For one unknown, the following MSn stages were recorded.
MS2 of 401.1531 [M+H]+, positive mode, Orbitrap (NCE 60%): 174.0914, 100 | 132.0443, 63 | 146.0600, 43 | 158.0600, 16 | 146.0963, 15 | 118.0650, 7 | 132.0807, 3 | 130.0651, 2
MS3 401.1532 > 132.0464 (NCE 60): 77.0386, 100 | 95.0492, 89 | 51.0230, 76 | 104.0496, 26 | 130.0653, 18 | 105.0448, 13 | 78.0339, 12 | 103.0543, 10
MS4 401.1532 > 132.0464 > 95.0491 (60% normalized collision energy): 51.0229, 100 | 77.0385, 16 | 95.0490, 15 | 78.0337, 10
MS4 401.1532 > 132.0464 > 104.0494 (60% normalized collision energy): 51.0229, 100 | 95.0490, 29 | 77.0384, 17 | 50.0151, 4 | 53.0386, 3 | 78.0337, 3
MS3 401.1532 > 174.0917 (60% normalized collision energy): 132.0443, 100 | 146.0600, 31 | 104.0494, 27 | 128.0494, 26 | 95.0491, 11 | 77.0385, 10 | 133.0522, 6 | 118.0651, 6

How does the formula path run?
C21H25N2O4S+ -(C10H13NO3S)-> C11H12NO+
{"formula": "C21H24N2O4S", "smiles": "C1(=O)Nc2ccccc2CC1CCC(=O)NS(=O)(=O)c1cccc(C(C)C)c1"}
